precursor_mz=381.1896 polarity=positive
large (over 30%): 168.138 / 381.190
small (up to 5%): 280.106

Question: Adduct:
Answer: [M+H]+
Question: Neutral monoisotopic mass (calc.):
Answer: 380.1824
Question: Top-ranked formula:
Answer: C19H23F3N4O
Question: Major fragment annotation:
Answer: 168.138 C10H18NO+
Question: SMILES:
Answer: C1CN(CC2CCCO2)CCC1Nc1nc(C(F)(F)F)nc2ccccc12
Question: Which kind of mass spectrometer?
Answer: Orbitrap ID-X
Question: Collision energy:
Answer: NCE 20
